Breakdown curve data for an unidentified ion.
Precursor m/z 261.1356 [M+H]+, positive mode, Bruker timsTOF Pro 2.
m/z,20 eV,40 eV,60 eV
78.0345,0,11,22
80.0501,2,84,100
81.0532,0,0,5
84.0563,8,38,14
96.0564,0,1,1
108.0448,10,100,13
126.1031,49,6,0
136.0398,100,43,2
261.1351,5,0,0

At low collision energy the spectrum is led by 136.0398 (C7H6NO2+); at high energy, 80.0501 (C5H6N+) takes over.
FRAGMENTS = 136.0398 C7H6NO2+; 126.1031 C6H12N3+; 108.0448 C6H6NO+; 84.0563 C3H6N3+; 80.0501 C5H6N+; 78.0345 C5H4N+
FORMULA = C13H16N4O2
SMILES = CC(C)n1nccc1NC(=O)Cn1ccccc1=O
